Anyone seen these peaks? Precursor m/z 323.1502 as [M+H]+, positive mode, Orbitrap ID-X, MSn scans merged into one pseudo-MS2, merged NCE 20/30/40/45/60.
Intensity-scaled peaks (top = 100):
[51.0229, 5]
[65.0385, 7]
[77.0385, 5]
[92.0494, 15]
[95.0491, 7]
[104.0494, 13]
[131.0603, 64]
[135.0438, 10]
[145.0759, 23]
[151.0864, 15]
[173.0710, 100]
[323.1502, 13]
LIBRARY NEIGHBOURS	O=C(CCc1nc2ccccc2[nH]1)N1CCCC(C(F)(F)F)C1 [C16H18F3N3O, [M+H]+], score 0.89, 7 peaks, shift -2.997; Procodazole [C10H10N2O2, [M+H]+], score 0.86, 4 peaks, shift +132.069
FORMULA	C18H18N4O2
FRAGMENTS	173.0710 C10H9N2O+, 145.0759 C9H9N2+, 131.0603 C8H7N2+
DIAGNOSTIC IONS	77.0385 = phenyl
SMILES	COc1ccc(C=NNC(=O)CCc2nc3ccccc3[nH]2)cc1
